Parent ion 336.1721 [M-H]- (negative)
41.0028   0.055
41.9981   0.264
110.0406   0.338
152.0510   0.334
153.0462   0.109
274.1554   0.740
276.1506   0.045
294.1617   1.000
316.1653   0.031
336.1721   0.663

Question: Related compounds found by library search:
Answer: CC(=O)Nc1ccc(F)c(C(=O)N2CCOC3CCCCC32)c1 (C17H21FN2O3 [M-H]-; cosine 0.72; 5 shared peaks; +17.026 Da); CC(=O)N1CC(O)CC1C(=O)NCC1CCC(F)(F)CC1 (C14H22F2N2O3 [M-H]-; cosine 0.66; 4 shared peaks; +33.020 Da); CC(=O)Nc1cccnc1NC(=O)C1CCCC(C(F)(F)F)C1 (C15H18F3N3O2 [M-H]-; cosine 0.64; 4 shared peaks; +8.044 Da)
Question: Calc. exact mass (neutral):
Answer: 337.1802
Question: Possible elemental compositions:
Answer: C20H23N3O2 (+1.0 ppm), C17H24FN3O3 (-2.4 ppm), C17H27ClF3N (+2.9 ppm), C10H24FN9OS (-4.4 ppm), C15H23F4N3O (+4.9 ppm); 16 CHNOPSFCl formulas within 5 ppm
Question: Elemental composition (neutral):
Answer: C17H24FN3O3
Question: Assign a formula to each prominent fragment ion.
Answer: 316.1653 C17H22N3O3-; 294.1617 C15H21FN3O2-; 276.1506 C15H19FN3O-; 274.1554 C15H20N3O2-; 110.0406 C6H5FN-; 41.9981 CNO-; 41.0028 C2HO-
Question: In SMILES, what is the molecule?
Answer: CCC(CO)N1CCN(C(=O)c2cc(NC(C)=O)ccc2F)CC1
Question: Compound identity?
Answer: N-{4-fluoro-3-[4-(1-hydroxybutan-2-yl)piperazine-1-carbonyl]phenyl}acetamide
Question: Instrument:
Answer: Orbitrap ID-X
Question: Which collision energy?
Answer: 30% (normalized)
